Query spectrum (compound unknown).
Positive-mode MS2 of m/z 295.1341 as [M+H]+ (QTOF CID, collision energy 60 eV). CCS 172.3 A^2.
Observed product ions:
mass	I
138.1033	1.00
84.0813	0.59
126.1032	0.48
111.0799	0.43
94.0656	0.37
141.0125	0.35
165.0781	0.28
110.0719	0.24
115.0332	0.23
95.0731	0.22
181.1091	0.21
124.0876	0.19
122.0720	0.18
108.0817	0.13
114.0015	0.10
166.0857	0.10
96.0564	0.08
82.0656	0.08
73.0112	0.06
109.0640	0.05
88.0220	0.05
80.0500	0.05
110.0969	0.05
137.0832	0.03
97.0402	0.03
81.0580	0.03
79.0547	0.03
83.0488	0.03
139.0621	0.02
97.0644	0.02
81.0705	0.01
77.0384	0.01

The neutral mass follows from [M+H]+ as 295.1341 - 1.0073 = 294.1268 Da.
Formula: C12H18N6OS, +1.8 ppm, RDBE 7 (one of 30 candidates at 10 ppm).
Fragment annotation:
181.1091 C8H13N4O+, loss of C4H6N2S
165.0781 C7H9N4O+, loss of C5H10N2S
141.0125 C5H5N2OS+, loss of C7H14N4
138.1033 C7H12N3+, loss of C5H7N3OS
126.1032 C6H12N3+, loss of C6H7N3OS
124.0876 C6H10N3+, loss of C6H9N3OS
122.0720 C6H8N3+, loss of C6H11N3OS
115.0332 C4H7N2S+, loss of C8H12N4O
110.0719 C5H8N3+, loss of C7H11N3OS
Give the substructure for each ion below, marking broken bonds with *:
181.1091 *C(=O)NCc1nnc(C(C)C)n1C
141.0125 *C(=O)Nc1nc(C)cs1
138.1033 *Cc1nnc(C(C)C)n1C
126.1032 *c1nnc(C(C)C)n1C
Spectrum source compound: c1(C)csc(NC(=O)NCc2nnc(C(C)C)n2C)n1, C12H18N6OS.
